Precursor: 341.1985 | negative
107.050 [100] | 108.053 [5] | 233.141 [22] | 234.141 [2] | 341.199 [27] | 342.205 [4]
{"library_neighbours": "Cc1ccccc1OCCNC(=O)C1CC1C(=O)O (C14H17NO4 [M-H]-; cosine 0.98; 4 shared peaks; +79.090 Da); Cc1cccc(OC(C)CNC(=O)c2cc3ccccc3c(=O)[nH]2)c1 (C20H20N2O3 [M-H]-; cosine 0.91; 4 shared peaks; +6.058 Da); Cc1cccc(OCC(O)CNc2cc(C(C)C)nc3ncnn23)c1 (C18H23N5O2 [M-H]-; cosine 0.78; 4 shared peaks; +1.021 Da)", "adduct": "[M-H]-", "candidate_formulas": "C19H26N4O2 (+0.6 ppm), C15H31FO7 (+1.2 ppm), C18H30O6 (+4.5 ppm), C11H31ClN8S (-6.8 ppm), C11H27FN6O5 (+9.0 ppm); 32 CHNOPSFCl formulas within 10 ppm", "formula": "C19H26N4O2", "fragments": "233.141 C12H17N4O-; 107.050 C7H7O-", "smiles": "Cc1cccc(OCCNC(=O)CN2CCCC(c3ccn[nH]3)C2)c1", "name": "N-[2-(3-methylphenoxy)ethyl]-2-[3-(1H-pyrazol-5-yl)piperidin-1-yl]acetamide", "instrument": "Bruker timsTOF Pro 2", "collision_energy": "20 eV", "ccs": "183.9"}
